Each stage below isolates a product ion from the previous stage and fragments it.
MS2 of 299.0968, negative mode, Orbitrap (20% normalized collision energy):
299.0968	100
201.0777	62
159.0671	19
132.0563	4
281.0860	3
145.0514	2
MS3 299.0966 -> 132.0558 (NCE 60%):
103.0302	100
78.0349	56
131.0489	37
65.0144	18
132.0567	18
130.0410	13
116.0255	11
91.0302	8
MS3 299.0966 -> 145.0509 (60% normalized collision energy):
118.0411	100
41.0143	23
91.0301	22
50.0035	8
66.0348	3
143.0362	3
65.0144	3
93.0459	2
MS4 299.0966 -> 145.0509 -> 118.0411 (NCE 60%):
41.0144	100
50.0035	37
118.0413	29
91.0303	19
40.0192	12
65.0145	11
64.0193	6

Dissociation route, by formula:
C15H15N4OS- -(C8H9NOS)-> C7H6N3-
C15H15N4OS- -(C8H10OS)-> C7H5N4- -(CHN)-> C6H4N3-
1. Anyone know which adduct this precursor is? [M-H]-
2. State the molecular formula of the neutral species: C15H16N4OS
3. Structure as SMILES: CC(O)(CNc1ncnc2cnccc12)Cc1ccsc1
